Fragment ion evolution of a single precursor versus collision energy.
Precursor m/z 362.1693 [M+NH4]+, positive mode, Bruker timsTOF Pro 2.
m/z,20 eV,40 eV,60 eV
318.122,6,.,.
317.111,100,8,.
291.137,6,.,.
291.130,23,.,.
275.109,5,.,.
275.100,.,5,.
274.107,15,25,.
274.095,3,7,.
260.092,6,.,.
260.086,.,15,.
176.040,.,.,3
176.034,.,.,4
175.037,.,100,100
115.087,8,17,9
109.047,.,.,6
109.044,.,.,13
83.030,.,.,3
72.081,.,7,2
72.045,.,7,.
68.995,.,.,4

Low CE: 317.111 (C14H16F3N2O3+) most intense. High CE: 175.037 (C8H6F3O+) most intense.
Question: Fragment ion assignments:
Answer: 317.111 C14H16F3N2O3+; 274.107 C13H15F3NO2+; 175.037 C8H6F3O+; 115.087 C5H11N2O+
Question: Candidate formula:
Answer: C16H19F3N2O3
Question: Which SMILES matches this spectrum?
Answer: CC1CCC(C(N)=O)CN1C(=O)Cc1ccc(OC(F)(F)F)cc1
